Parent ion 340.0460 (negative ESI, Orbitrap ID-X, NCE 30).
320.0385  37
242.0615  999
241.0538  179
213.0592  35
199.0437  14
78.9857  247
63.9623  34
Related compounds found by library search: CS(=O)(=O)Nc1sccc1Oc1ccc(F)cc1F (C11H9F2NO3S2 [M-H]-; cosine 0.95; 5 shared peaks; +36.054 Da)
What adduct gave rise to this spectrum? [M-H]-
Which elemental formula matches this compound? C15H13F2NO4S
Fragment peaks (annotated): 320.0385 C15H11FNO4S-, 242.0615 C14H9FNO2-, 241.0538 C14H8FNO2-, 213.0592 C13H8FNO-, 78.9857 CH3O2S-, 63.9623 O2S-
What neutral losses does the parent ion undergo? FH (hydrogen fluoride) to 320.0385
Predicted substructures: ketone, aniline nitrogen, sulfonamide, benzene ring, aryl fluoride
In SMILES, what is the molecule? c1(Oc2ccc(F)cc2F)cc(C(C)=O)ccc1NS(C)(=O)=O
